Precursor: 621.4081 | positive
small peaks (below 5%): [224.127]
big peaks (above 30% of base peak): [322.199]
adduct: [2M+Na]+
formula: C16H29NO4
precursor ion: C32H58N2NaO8+
fragments: 322.199 C16H29NNaO4+; 224.127 C12H18NO3+
smiles: COCC1CN(C(=O)CC2(O)CCCCC2)CC(C)(C)O1
instrument: Bruker timsTOF Pro 2
collision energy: 60 eV
ccs: 258.5
